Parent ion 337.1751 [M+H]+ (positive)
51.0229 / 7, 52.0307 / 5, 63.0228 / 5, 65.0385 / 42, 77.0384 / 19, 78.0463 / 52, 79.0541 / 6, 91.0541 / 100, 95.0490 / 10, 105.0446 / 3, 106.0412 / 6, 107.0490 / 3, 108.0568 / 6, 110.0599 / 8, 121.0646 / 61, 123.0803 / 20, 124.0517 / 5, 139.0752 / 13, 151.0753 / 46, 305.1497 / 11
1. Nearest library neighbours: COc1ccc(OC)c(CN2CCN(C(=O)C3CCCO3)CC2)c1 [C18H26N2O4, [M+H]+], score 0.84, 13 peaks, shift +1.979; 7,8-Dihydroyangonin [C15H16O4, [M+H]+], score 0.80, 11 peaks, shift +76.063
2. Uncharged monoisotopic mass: 336.1685
3. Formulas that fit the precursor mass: C12H25ClN6O3 (+0.5 ppm), C15H26F2N2O2S (-1.4 ppm), C17H24N2O5 (-2.1 ppm), C17H30ClFOS (-3.5 ppm); 17 CHNOPSFCl formulas within 5 ppm
4. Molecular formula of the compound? C17H24N2O5
5. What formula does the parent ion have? C17H25N2O5+
6. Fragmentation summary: 151.0753 C9H11O2+; 123.0803 C8H11O+; 121.0646 C8H9O+; 91.0541 C7H7+; 78.0463 C6H6+
7. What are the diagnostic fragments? 91.0541 = benzyl/tropylium, 77.0384 = phenyl
8. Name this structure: N-(2,5-DIMETHOXYBENZYL)-1-(2-METHOXYETHYL)-5-OXO-3-PYRROLIDINECARBOXAMIDE
9. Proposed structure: COCCN1CC(C(=O)NCc2cc(OC)ccc2OC)CC1=O
10. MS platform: Orbitrap ID-X, MSn scans merged into one pseudo-MS2
11. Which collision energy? NCE 20/30/40/60 merged
